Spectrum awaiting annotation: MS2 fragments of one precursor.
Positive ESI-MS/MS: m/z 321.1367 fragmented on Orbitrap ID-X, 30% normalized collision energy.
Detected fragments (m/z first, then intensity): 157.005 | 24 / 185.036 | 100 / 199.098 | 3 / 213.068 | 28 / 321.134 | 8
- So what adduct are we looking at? [M+H]+
- Determine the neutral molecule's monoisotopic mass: 320.1292
- Deduce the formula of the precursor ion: C17H22ClN2O2+
- Assign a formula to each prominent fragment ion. 213.068 C11H14ClO2+; 185.036 C9H10ClO2+
- Give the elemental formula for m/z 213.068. C11H14ClO2+
- What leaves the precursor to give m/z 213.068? C6H8N2
- Top-ranked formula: C17H21ClN2O2
- RDBE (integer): 8
- Substructure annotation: secondary amine; benzene ring; pyridine; aryl chloride
- Tentative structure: CCOc1cc(CNCc2ccccn2)cc(Cl)c1OCC
